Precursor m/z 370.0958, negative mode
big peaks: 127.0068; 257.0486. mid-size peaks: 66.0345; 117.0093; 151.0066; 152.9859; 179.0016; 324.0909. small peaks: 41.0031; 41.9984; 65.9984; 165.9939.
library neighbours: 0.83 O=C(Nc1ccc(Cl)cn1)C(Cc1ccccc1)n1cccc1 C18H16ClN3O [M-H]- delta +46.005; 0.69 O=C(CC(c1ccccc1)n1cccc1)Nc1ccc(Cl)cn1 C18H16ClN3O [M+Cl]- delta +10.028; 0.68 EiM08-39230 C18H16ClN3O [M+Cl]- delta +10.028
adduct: [M+HCOO]-
formula: C18H16ClN3O
fragments: 324.0909 C18H15ClN3O-, 257.0486 C14H10ClN2O-, 152.9859 C6H2ClN2O-, 127.0068 C5H4ClN2-, 66.0345 C4H4N-
neutral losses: CH2O2 (formic acid from the adduct) to 324.0909
groups: amide, benzene ring, pyridine, aryl chloride
smiles: c1ccn(C(Cc2ccccc2)C(=O)Nc2ccc(Cl)nc2)c1
instrument: Orbitrap ID-X, MSn scans merged into one pseudo-MS2
collision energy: merged NCE 20/30/40/60
